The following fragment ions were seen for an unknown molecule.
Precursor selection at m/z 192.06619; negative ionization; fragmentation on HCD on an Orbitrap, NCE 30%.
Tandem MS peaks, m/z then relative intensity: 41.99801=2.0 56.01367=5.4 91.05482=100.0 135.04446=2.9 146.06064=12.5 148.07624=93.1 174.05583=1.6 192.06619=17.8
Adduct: [M-H]-
Neutral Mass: 193.0739
Precursor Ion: C10H10NO3-
Fragments: 148.07624 C9H10NO-, 146.06064 C9H8NO-, 91.05482 C7H7-, 56.01367 C2H2NO-
Neutral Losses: CO2 (carbon dioxide) to 148.07624, CH2O2 (formic acid (or H2O + CO)) to 146.06064
Formula: C10H11NO3
Rdbe: 6
Class: Organic acids and derivatives / Carboxylic acids and derivatives
Groups: carboxylic acid; amide; benzene ring
Smiles: Cc1ccc(C(=O)NCC(=O)O)cc1
Name: 4-Methylhippuric acid
